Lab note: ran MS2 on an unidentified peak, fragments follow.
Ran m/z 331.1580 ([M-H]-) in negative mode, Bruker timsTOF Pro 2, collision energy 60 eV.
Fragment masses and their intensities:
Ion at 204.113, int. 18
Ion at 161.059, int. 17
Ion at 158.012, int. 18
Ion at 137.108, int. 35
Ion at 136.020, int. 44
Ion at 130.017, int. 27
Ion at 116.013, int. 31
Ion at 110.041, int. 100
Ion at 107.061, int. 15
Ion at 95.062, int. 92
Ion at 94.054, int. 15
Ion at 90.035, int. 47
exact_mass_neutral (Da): 332.1649. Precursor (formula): C17H20FN4O2-. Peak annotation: 110.041 C6H5FN-; 95.062 C5H7N2-; 90.035 C6H4N-. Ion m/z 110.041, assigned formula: C6H5FN-. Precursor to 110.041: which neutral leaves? C11H15N3O2. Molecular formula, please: C17H21FN4O2. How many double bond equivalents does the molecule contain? 9. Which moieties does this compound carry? amide, benzene ring, pyrazole, aryl fluoride. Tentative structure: Cc1nn(CCC)c(C)c1C(=O)Nc1ccc(F)c(C(=O)NC)c1.
